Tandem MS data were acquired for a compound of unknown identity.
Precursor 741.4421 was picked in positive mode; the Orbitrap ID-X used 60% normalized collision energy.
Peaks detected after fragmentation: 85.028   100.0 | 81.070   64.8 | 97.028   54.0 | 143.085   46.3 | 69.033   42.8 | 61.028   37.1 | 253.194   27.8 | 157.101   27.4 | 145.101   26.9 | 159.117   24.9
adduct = [M+H-H2O]+
formula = C39H66O14
smiles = CC(C)CCC1(O)OC2C(O)C3C4CCC5CC(OC6OC(CO)C(O)C(O)C6OC6OC(CO)C(O)C(O)C6O)CCC5(C)C4CCC3(C)C2C1C
name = Anemarrhenasaponin I
reported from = Anemarrhena asphodeloides
